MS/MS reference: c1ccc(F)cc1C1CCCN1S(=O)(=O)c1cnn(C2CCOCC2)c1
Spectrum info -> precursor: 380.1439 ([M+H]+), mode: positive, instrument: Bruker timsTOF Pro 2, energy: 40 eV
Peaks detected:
strong (>30%): 149.077
medium (5-30%): 130.992 109.046 160.018 164.087 200.049 85.066 296.087 215.050 147.061
weak (<5%): 129.071 145.007 135.061 166.103
CCS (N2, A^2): 181.9
